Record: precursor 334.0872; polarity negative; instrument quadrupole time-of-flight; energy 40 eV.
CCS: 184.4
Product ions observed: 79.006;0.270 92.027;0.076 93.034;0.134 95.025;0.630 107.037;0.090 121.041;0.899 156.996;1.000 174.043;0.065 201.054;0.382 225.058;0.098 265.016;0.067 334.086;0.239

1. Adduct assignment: [M-H]-
2. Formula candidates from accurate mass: C10H20F3N3O2S2 (-1.3 ppm), C9H23Cl2N5O2S (-1.4 ppm), C15H17N3O4S (+1.5 ppm), C9H18N7O3PS (+4.6 ppm), C15H18ClN5S (-8.0 ppm); 75 CHNOPSFCl formulas within 10 ppm
3. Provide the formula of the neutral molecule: C15H17N3O4S
4. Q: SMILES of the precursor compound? O=S(=O)(Nc1ccc(O)nn1)c1ccc(OC2CCCC2)cc1
